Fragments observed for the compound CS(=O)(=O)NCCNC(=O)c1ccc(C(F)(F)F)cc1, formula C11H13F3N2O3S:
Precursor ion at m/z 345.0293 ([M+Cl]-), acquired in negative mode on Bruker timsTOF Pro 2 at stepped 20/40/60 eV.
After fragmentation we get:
309.0521; 100 "C11H12F3N2O3S-"
93.9968; 30 "CH4NO2S-"
231.0753; 12 "C10H10F3N2O-"
78.9734; 7 "HNO2S-"
145.0274; 5 "C7H4F3-"
188.0332; 2 "C8H5F3NO-"
Collision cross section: 237.8
